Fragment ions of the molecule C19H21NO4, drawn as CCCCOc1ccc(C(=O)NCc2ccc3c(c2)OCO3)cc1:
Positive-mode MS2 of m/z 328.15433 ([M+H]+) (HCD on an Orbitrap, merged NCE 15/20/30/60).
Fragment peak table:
+++ (> 30 %) at m/z 135.04377 [C8H7O2+] 177.09100 [C11H13O2+].
++ (5–30 %) at m/z 328.15450 [C19H22NO4+] 121.02800 [C7H5O2+] 79.05381 [C6H7+].
+ (≤ 5 %) at m/z 95.04873 [C6H7O+] 105.03308 [C7H5O+].
